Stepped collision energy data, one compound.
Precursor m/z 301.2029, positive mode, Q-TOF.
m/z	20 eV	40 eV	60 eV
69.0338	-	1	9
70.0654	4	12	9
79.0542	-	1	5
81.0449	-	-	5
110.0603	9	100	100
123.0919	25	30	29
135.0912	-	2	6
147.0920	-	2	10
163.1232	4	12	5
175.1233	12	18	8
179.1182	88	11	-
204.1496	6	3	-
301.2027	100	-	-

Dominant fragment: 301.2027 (C17H25N4O+) at low energy, 110.0603 (C6H8NO+) at high energy.
{"adduct": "[M+H]+", "formula": "C17H24N4O", "smiles": "Cc1nc(CN2CCCC2c2nc3c([nH]2)CCCC3)oc1C"}
